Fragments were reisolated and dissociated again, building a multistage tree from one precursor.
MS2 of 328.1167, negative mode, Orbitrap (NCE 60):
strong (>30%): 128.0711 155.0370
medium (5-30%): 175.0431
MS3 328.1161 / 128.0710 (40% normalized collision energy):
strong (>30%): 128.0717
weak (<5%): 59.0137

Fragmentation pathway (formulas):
C16H17F3NO3-, minus C10H7F3O gives C6H10NO2-
Which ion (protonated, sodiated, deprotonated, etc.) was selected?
[M-H]-
Which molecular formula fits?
C16H18F3NO3
Structure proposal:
c1(C(CC(=O)N2CCCC(C(=O)O)C2)C(F)(F)F)ccccc1
